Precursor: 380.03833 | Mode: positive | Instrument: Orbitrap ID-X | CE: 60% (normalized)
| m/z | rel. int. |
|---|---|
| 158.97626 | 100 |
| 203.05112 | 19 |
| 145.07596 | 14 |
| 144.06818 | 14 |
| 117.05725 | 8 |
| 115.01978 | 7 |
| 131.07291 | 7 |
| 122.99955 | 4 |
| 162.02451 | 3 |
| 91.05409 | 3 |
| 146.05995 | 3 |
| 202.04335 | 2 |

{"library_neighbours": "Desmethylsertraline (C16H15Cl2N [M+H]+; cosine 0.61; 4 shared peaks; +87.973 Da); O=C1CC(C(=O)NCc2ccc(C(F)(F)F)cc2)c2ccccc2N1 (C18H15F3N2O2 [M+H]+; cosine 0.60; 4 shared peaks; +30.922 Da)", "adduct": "[M+H]+", "candidate_formulas": "C17H15Cl2N3OS (-0.6 ppm), C10H16F2NO8PS (+2.2 ppm), C20H7F2NO5 (+4.8 ppm), C9H13ClF3N5O4S (-4.8 ppm); 88 CHNOPSFCl formulas within 5 ppm", "formula": "C17H15Cl2N3OS", "fragments": "203.05112 C10H9N3S+, 158.97626 C7H5Cl2+, 122.99955 C7H4Cl+, 115.01978 C3H5N3S+, 91.05409 C7H7+", "smiles": "Cn1c(SCc2c(Cl)cccc2Cl)nnc1C(O)c1ccccc1", "name": "{5-[(2,6-dichlorobenzyl)sulfanyl]-4-methyl-4H-1,2,4-triazol-3-yl}(phenyl)methanol"}
